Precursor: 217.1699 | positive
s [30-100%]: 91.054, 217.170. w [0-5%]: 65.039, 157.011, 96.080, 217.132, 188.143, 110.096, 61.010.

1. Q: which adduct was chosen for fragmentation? [M+H]+
2. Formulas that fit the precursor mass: C14H20N2 (-0.1 ppm)
3. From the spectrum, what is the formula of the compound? C14H20N2
4. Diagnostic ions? 91.054 = benzyl/tropylium
5. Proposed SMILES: c1ccc(CN2CCC3(CC2)CNC3)cc1
6. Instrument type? Orbitrap ID-X
7. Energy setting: merged NCE 20/45/60
